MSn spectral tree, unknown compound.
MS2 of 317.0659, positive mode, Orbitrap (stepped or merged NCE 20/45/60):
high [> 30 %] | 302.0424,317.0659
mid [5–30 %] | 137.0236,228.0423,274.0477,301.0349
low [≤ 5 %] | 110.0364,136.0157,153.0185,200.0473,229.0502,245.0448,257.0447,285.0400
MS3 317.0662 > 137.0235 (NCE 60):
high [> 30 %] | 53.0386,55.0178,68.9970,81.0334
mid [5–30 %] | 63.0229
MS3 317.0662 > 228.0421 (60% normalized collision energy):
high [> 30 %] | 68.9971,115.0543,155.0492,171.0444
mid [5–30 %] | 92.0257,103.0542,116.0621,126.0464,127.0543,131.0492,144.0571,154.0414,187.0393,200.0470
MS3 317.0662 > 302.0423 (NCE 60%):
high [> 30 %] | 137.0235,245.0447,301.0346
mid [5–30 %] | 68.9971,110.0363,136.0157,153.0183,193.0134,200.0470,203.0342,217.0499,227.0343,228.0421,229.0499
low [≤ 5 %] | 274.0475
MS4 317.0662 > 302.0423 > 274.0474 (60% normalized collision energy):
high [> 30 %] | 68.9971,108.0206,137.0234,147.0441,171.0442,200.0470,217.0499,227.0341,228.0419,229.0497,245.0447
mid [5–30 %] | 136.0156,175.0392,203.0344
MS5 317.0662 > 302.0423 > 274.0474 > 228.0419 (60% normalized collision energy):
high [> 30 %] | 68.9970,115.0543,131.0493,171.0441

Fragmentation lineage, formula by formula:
C16H13O7+ -(CH3)-> C15H10O7+ -(CO)-> C14H10O6+ -(CH2O2)-> C13H8O4+
1. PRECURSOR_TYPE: [M+H]+
2. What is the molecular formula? C16H12O7
3. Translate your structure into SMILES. COc1c(-c2ccc(O)c(O)c2)oc2cc(O)cc(O)c2c1=O
4. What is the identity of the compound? 3-O-Methylquercetin
5. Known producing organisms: Cistus laurifolius, Vitex polygama, Vellozia streptophylla and others
